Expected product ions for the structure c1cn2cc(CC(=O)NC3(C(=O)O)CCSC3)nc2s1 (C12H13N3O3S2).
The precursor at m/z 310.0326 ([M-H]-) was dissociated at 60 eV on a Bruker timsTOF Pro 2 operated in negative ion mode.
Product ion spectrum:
Moderate: 128.991; 91.030; 163.065; 120.043 | Intense: 110.006; 135.002; 147.042; 162.067
Ion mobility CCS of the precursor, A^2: 176.1
